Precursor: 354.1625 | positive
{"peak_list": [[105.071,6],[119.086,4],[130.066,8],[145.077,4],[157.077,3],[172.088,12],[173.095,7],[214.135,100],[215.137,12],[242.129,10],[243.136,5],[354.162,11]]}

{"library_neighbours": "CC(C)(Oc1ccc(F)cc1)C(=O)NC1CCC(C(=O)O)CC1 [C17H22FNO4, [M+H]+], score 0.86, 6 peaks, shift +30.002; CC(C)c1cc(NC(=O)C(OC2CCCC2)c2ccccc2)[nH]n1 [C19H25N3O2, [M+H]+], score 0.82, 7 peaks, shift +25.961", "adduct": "[M+H]+", "neutral_mass": "353.1540", "candidate_formulas": "C20H20FN3O2 (+3.6 ppm), C10H24FN9S2 (-7.9 ppm), C16H23N3O6 (-9.8 ppm); 54 CHNOPSFCl formulas within 10 ppm", "formula": "C20H20FN3O2", "rdbe": "12", "name": "2-(4-fluorophenoxy)-2-methyl-N-(4-methyl-1-phenyl-1H-pyrazol-5-yl)propanamide", "smiles": "Cc1cnn(-c2ccccc2)c1NC(=O)C(C)(C)Oc1ccc(F)cc1", "instrument": "Bruker timsTOF Pro 2", "collision_energy": "20/40/60 eV combined", "ccs": "183.3"}
